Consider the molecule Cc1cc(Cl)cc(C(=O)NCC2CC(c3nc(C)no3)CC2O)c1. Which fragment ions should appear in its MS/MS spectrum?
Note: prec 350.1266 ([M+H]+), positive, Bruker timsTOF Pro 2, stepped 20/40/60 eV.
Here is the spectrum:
Intense (> 30 %): 125.016 [C7H6Cl+], 153.011 [C8H6ClO+], 332.117 [C17H19ClN3O2+]
Moderate (5–30 %): 89.039 [C7H5+], 163.087 [C9H11N2O+], 350.127 [C17H21ClN3O3+]
